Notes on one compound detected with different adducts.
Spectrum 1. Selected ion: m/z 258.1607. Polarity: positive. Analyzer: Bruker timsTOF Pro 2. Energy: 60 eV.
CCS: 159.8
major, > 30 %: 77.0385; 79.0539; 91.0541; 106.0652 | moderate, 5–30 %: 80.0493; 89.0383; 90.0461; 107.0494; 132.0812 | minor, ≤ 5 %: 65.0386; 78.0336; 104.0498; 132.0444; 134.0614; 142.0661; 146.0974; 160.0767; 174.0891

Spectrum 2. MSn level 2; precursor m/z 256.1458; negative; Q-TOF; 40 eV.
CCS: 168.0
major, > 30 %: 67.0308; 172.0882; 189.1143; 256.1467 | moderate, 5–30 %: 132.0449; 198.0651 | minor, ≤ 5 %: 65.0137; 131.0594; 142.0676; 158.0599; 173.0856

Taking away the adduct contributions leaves 257.1534 from 258.1607 as [M+H]+, 257.1531 from 256.1458 as [M-H]-.
Formula: C15H19N3O
Fragments: from the [M-H]- precursor, 198.0651 C11H8N3O-, 189.1143 C12H15NO-, 172.0882 C10H10N3-, 132.0449 C8H6NO-, 67.0308 C3H3N2-
Smiles: CC(C)(C)C(=O)Nc1cccc(Cn2cccn2)c1
Name: 2,2-dimethyl-N-{3-[(1H-pyrazol-1-yl)methyl]phenyl}propanamide
